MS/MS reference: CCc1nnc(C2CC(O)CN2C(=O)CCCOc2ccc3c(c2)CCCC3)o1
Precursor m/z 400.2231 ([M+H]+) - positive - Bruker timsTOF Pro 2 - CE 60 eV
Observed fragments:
strong (>30%): 86.062 128.063 129.060 136.077 137.080 138.093 157.062 217.124
medium (5-30%): 69.035 85.066 105.030 294.201
CCS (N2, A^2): 282.1
